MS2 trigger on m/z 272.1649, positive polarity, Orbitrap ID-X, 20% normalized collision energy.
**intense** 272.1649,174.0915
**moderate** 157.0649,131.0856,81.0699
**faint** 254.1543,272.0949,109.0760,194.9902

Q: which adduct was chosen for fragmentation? [M+H]+
Which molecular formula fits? C17H21NO2
Predicted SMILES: O=C(NC1CCC(O)CC1)c1ccc2c(c1)CCC=C2
